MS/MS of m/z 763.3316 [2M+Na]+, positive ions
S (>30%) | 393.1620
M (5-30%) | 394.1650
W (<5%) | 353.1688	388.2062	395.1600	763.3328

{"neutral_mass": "370.1715", "formula": "C21H26N2O2S", "instrument": "Bruker timsTOF Pro 2", "collision_energy": "20/40/60 eV combined", "ccs": "275.5"}
